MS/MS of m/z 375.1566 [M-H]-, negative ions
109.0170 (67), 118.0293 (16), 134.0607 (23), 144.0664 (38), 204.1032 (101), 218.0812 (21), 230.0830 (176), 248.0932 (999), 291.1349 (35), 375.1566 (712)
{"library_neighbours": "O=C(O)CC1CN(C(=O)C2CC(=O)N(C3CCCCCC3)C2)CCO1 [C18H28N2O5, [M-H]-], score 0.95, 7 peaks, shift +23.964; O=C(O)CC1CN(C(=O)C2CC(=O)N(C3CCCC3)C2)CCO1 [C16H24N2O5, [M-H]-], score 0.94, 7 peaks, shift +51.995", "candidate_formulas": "C19H24N2O6 (+1.2 ppm), C16H29Cl2F3N2 (-5.6 ppm), C18H27F2O4P (+6.3 ppm); 98 CHNOPSFCl formulas within 10 ppm", "formula": "C19H24N2O6", "name": "2-(4-{1-[(4-methoxyphenyl)methyl]-5-oxopyrrolidine-3-carbonyl}morpholin-2-yl)acetic acid", "smiles": "COc1ccc(CN2CC(C(=O)N3CCOC(CC(=O)O)C3)CC2=O)cc1", "instrument": "Bruker timsTOF Pro 2", "collision_energy": "20/40/60 eV combined", "ccs": "186.1"}
